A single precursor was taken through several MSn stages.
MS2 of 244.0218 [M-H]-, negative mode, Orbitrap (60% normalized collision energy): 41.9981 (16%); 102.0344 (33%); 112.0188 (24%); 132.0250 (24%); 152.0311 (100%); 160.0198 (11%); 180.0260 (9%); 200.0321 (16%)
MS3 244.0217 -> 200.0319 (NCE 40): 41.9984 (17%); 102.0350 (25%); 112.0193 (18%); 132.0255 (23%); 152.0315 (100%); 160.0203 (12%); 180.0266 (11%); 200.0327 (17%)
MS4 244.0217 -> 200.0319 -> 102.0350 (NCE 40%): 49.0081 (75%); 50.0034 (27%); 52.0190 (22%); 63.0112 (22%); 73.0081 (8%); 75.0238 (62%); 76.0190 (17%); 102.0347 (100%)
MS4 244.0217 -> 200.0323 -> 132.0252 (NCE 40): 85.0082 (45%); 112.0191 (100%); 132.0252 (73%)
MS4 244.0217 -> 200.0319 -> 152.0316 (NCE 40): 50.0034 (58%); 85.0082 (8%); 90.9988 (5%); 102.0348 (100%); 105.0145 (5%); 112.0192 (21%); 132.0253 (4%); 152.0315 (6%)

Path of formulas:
C10H5F3NO3- -(CO2)-> C9H5F3NO- -(C2HF3O)-> C7H4N-
C10H5F3NO3- -(CO2)-> C9H5F3NO- -(CHFO)-> C8H4F2N-
Suggest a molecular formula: C10H6F3NO3
Top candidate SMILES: Cc1cc(C(F)(F)F)c2cc(C(=O)O)oc2n1
